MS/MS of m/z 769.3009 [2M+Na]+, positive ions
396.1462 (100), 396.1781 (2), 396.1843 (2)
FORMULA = C20H24ClN3O2
RDBE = 10
INSTRUMENT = Bruker timsTOF Pro 2
COLLISION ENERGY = 40 eV
CCS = 274.2
